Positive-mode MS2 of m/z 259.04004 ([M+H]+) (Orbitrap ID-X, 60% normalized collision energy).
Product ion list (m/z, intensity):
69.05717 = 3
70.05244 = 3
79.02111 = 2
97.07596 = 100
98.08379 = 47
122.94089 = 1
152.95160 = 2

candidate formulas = C11H12Cl2N2O (+0.4 ppm), C6H9ClF2N4O3 (-1.4 ppm), C9H10F4O2S (-3.9 ppm), C9H7F5O3 (+4.8 ppm); 21 CHNOPSFCl formulas within 5 ppm
formula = C11H12Cl2N2O
smiles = CC(Oc1c(Cl)cccc1Cl)C1=NCCN1
name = Lofexidine
